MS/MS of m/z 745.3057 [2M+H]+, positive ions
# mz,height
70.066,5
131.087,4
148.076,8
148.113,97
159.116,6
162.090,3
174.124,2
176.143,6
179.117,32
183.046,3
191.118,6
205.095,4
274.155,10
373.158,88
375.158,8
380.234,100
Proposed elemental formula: C20H24N2O3S
Fragment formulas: 373.158 C20H25N2O3S+, 191.118 C11H15N2O+, 179.117 C10H15N2O+, 148.113 C10H14N+, 148.076 C9H10NO+
rdbe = 10
Predicted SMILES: CC(NC(=O)NCC1(c2ccccc2)CC1)c1ccc(S(C)(=O)=O)cc1
Structure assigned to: 1-[1-(4-methanesulfonylphenyl)ethyl]-3-[(1-phenylcyclopropyl)methyl]urea
MS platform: Bruker timsTOF Pro 2
Which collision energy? stepped 20/40/60 eV
Collision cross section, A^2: 261.9
